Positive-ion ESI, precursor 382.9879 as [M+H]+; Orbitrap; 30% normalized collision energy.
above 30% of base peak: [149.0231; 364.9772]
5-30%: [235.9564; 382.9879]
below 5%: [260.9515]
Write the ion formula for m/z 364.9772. C14H10IN2O2+. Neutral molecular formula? C14H11IN2O3. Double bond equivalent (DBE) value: 10. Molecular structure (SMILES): Cc1nc(NC(=O)c2ccc3c(c2)OCO3)ccc1I.
